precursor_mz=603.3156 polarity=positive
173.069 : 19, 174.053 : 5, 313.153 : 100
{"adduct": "[2M+Na]+", "formula": "C16H22N2O3", "smiles": "CCc1ccnc(C(=O)NC2(CC(=O)O)CCCCC2)c1", "instrument": "Bruker timsTOF Pro 2", "collision_energy": "40 eV", "ccs": "248.9"}
